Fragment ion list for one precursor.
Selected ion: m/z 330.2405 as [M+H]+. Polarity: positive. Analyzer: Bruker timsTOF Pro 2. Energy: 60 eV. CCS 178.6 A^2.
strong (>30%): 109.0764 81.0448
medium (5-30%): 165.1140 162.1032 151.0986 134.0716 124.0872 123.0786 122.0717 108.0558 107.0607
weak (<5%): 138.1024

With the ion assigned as [M+H]+, the free molecule has mass 330.2405 - 1.0073 = 329.2332.
10 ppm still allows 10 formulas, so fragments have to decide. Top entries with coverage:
C17H27N7 +1.3 ppm, 95%
C14H28FN7O -2.2 ppm, 86%
C14H31N7S -8.9 ppm, 84%
C17H32FN3S +9.5 ppm, 74%
Formula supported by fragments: C17H27N7, +1.3 ppm, RDBE 8.
What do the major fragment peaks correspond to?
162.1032 C9H12N3+, loss of C8H16N4
151.0986 C7H11N4+, loss of C10H17N3
134.0716 C7H8N3+, loss of C10H20N4
123.0786 C6H9N3+, loss of C11H19N4
122.0717 C6H8N3+, loss of C11H20N4
109.0764 C6H9N2+, loss of C11H19N5
81.0448 C4H5N2+, loss of C13H23N5
Portions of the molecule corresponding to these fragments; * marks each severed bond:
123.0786 *c1ccnc(N(C)C)n1
122.0717 *c1ccnc(N(C)C)n1
109.0764 *Cc1cnn(CC)c1
With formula C17H27N7, the structure that explains the spectrum is n1(CC)cc(CN2CCCN(c3ccnc(N(C)C)n3)CC2)cn1.
